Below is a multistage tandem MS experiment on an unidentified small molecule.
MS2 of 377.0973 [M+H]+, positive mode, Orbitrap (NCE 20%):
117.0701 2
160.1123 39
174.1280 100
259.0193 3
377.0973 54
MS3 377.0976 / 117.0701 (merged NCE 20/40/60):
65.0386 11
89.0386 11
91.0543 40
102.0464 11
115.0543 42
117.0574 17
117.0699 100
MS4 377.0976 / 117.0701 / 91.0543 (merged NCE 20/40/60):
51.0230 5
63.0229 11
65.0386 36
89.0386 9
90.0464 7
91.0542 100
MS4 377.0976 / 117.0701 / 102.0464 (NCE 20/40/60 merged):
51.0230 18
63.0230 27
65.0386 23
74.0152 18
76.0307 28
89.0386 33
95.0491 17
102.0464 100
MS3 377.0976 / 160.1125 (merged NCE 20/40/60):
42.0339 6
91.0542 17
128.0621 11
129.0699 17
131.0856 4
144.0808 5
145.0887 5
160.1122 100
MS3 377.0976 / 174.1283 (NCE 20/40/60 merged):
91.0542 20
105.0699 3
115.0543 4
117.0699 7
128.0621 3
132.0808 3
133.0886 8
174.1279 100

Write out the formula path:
C17H22BrN4O+, minus C8H13BrN4O gives C9H9+, minus C2H2 gives C7H7+
C17H22BrN4O+, minus C8H13BrN4O gives C9H9+, minus CH3 gives C8H6+
C17H22BrN4O+, minus C6H8BrN3O gives C11H14N+
C17H22BrN4O+, minus C5H6BrN3O gives C12H16N+
1. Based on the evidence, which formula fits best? C17H21BrN4O
2. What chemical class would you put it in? Piperidines / Phenylpiperidines
3. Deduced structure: CN1CC(Nc2cnn(C)c(=O)c2Br)CC(c2ccccc2)C1
